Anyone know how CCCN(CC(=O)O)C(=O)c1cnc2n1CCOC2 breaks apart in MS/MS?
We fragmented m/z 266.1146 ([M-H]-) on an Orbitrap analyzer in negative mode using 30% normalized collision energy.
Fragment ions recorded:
119.0245(7) / 165.1027(11) / 166.0979(12) / 180.0770(3) /
192.1135(100) / 194.1291(4) / 222.1241(15) / 266.1139(5)
